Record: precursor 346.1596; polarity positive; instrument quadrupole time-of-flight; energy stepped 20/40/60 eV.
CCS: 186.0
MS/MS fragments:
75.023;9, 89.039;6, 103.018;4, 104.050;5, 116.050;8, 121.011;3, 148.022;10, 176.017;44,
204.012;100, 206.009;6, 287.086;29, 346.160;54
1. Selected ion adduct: [M+H]+
2. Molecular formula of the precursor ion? C18H24N3O2S+
3. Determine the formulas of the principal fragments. 287.086 C15H15N2O2S+, 204.012 C10H6NO2S+, 176.017 C9H6NOS+, 148.022 C8H6NS+, 75.023 C6H3+
4. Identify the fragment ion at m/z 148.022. C8H6NS+
5. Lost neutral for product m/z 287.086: C3H9N
6. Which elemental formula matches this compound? C18H23N3O2S
7. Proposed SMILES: CC(C)NC1CCCN(C(=O)c2cccc(Oc3nccs3)c2)C1
8. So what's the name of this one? N-(propan-2-yl)-1-[3-(1,3-thiazol-2-yloxy)benzoyl]piperidin-3-amine
